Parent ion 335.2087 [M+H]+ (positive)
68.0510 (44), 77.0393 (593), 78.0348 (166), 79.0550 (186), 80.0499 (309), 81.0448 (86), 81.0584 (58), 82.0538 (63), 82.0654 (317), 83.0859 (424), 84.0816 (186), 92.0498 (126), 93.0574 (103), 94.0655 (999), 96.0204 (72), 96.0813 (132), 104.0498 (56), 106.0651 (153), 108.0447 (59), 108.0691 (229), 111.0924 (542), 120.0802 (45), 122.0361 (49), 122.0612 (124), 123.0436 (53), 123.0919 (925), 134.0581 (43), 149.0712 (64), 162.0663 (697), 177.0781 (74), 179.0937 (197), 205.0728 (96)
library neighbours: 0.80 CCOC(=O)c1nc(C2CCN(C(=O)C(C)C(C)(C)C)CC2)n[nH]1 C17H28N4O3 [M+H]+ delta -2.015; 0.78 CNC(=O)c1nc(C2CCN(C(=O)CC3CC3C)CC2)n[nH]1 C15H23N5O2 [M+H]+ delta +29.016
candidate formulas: C17H26N4O3 (+2.8 ppm), C17H26F4N2 (-5.4 ppm), C12H27ClN8O (+5.4 ppm); 19 CHNOPSFCl formulas within 10 ppm
formula: C17H26N4O3
rdbe: 7
groups: ester; amide; piperidine
smiles: C=CC(C)(CC)C(=O)N1CCC(c2nc(C(=O)OCC)n[nH]2)CC1
name: ethyl 3-[1-(2-ethyl-2-methylbut-3-enoyl)piperidin-4-yl]-1H-1,2,4-triazole-5-carboxylate
instrument: Bruker timsTOF Pro 2
collision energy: 60 eV
ccs: 180.7
